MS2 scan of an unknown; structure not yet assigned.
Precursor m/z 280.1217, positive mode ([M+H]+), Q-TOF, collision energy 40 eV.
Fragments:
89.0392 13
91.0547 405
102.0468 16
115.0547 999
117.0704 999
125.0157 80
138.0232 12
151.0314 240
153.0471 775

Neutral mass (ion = [M+H]+): 280.1217 - 1.0073 = 279.1144 Da.
Taking C14H18ClN3O from the 24 candidates at 10 ppm (+2.1 ppm error, RDBE 7).
Peak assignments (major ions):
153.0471 C9H10Cl+, loss of C5H9N3O
151.0314 C9H8Cl+, loss of C5H11N3O
117.0704 C9H9+, loss of C5H10ClN3O
115.0547 C9H7+, loss of C5H12ClN3O
91.0547 C7H7+, loss of C7H12ClN3O; benzyl/tropylium
Parts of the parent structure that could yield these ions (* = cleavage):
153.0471 *Cc1c(Cl)cccc1CC
151.0314 *Cc1c(Cl)cccc1CC
117.0704 *Cc1c(*)cccc1CC
115.0547 *Cc1c(*)cccc1CC
Annotated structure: N-[(2-chloro-6-ethylphenyl)methyl]-5-(propan-2-yl)-1,3,4-oxadiazol-2-amine (C14H18ClN3O), CCc1cccc(Cl)c1CNc1nnc(C(C)C)o1
